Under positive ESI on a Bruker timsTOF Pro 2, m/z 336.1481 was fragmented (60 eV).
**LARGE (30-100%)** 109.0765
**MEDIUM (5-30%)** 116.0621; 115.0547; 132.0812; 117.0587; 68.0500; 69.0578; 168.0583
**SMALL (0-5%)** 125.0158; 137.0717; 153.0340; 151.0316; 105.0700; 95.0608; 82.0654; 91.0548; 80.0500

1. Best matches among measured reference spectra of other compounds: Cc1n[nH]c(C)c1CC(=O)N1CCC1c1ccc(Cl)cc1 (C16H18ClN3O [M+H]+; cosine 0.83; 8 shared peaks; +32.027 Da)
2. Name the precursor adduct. [M+H]+
3. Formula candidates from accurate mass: C13H23FN3O4P (-0.6 ppm), C17H22ClN3O2 (+2.3 ppm), C15H18FN5O3 (+4.3 ppm), C11H22F4N3O2P (+6.7 ppm); 49 CHNOPSFCl formulas within 10 ppm
4. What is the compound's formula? C17H22ClN3O2
5. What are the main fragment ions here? 168.0583 C9H11ClN+; 132.0812 C9H10N+; 125.0158 C7H6Cl+; 116.0621 C9H8+; 115.0547 C9H7+; 109.0765 C6H9N2+; 69.0578 C4H7N+; 68.0500 C4H6N+
6. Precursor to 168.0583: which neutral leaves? C8H12N2O2
7. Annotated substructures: amide, methoxy, benzene ring, pyrazole, aryl chloride
8. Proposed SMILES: COC(c1ccccc1Cl)C(C)NC(=O)Cc1c(C)n[nH]c1C
